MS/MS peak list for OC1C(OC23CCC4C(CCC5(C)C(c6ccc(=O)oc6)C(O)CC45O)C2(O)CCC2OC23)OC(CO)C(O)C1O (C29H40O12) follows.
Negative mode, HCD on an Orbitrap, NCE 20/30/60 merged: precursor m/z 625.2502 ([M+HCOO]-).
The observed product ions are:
S (above 30% of base peak):
579.2435 [C29H39O12-] / 417.1895 [C23H29O7-] / 373.1999 [C22H29O5-] / 309.1836 / 161.0451 [C6H9O5-] / 113.0241 [C5H5O3-] / 107.0498 [C7H7O-] / 101.0241 [C4H5O3-] / 85.0291 [C4H5O2-] / 73.0291 [C3H5O2-] / 71.0135 [C3H3O2-] / 59.0134 [C2H3O2-]
